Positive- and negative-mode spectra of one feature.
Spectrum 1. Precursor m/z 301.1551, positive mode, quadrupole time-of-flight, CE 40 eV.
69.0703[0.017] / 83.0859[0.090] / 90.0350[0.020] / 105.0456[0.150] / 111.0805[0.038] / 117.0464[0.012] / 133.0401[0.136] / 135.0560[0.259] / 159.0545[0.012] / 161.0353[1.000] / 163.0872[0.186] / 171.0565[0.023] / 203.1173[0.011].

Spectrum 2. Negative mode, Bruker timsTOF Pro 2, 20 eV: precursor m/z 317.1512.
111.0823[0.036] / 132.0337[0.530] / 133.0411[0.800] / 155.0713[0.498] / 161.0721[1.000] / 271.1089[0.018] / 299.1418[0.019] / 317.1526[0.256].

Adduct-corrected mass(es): 318.1584 from 301.1551 as [M+H-H2O]+, 318.1585 from 317.1512 as [M-H]-.
1. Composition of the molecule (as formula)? C17H22N2O4
2. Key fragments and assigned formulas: from the [M-H]- precursor, 161.0721 C9H9N2O-; 155.0713 C8H11O3-; 133.0411 C7H5N2O-; 132.0337 C7H4N2O-; 111.0823 C7H11O-
3. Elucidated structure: CCOc1ccc(C#N)cc1NC(=O)CC(CC)(CC)C(=O)O
